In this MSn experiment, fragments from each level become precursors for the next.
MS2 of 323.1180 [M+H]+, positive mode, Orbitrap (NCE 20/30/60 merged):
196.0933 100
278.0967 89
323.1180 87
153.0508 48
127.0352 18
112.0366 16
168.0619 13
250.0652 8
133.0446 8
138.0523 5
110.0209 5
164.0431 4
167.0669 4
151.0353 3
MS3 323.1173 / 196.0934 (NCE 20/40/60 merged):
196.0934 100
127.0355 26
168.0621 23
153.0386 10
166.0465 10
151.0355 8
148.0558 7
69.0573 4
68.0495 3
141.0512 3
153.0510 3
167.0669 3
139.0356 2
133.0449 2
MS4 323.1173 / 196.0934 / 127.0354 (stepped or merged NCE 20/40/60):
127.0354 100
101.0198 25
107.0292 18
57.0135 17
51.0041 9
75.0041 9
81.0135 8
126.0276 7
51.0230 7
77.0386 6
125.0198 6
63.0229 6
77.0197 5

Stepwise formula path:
C14H16F5N2O+, minus C3H4F3NO gives C11H12F2N+, minus C4H7N gives C7H5F2+
Formula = C14H15F5N2O
Smiles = NC1CCC(c2cccc(F)c2F)CN(CC(F)(F)F)C1=O
